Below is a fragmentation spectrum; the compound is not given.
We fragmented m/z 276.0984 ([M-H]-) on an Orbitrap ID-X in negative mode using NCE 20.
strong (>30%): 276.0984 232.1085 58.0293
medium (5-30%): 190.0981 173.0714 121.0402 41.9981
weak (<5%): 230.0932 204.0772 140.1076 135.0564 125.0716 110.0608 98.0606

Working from [M-H]-: M = 276.0984 + 1.0073 = 277.1057 Da.
Mass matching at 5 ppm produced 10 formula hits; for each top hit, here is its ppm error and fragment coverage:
C10H19ClF3NO2 +0.1 ppm, 78%
C8H16ClN7O2 +1.0 ppm, 68%
C11H17F2N3OS -1.3 ppm, 67%
C13H15N3O4 -2.1 ppm, 99%
Result: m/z 121.0402 explained (C6H5N2O-, C13H15N3O4); not explained (C10H19ClF3NO2).
Taking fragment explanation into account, C13H15N3O4 ranks highest (-2.1 ppm; RDBE 8).
Main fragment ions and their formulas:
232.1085 C12H14N3O2-, loss of carbon dioxide (CO2)
190.0981 C10H12N3O-, loss of C3H2O3
121.0402 C6H5N2O-, loss of C7H9NO3
58.0293 C2H4NO-, loss of C11H10N2O3
41.9981 CNO-, loss of C12H14N2O3; cyanate
Correct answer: CC(=O)NC1CCN(C(=O)c2ccc(C(=O)O)nc2)C1 with formula C13H15N3O4
